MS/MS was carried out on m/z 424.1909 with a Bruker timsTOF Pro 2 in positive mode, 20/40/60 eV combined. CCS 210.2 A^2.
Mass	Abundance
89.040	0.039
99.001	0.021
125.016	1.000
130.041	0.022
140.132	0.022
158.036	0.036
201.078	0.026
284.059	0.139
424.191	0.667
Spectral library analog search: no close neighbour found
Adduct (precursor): [M+H]+
Proposed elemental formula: C23H26ClN5O
Calculated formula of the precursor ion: C23H27ClN5O+
Fragmentation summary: 158.036 C8H4N3O+, 125.016 C7H6Cl+, 89.040 C7H5+
Structurally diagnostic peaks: 125.016 = chlorobenzyl
Enter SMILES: CC(C)CC1CN(Cc2ccc(Cl)cc2)CCN1C(=O)c1cnc2nccnc2c1
